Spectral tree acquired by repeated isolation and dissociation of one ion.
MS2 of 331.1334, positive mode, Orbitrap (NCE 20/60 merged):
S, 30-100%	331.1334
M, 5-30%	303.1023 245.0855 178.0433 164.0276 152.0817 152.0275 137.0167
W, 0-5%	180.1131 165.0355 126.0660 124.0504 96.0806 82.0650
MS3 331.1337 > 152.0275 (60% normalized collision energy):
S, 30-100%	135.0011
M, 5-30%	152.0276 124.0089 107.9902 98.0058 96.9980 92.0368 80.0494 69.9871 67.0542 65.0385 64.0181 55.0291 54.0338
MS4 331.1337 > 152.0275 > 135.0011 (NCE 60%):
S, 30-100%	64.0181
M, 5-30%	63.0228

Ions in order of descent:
C15H19N6OS+ -(C9H13N3O)-> C6H6N3S+ -(H3N)-> C6H3N2S+
{"adduct": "[M+H]+", "formula": "C15H18N6OS", "smiles": "CCn1c(C2CCN(c3ncnc4ccsc34)CC2)n[nH]c1=O"}
